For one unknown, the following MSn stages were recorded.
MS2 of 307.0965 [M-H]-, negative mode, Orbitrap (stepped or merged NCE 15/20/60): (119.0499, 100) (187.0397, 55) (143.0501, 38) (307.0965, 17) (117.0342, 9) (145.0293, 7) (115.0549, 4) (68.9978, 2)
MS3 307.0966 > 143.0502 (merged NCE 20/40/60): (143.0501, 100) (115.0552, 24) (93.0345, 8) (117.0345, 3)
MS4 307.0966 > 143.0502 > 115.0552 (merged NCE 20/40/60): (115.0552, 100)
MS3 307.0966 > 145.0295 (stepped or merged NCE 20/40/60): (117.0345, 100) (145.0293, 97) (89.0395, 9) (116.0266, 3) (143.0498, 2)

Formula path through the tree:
C19H15O4- -(C9H8O3)-> C10H7O- -(CO)-> C9H7-
C19H15O4- -(C10H10O2)-> C9H5O2-
{"formula": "C19H16O4", "smiles": "O=C(C=Cc1ccc(O)cc1)CC(=O)C=Cc1ccc(O)cc1", "name": "Bisdemethoxycurcumin"}
